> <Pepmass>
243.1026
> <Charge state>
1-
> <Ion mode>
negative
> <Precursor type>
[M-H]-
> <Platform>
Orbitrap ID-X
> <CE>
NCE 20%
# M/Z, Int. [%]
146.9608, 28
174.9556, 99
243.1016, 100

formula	C15H16O3
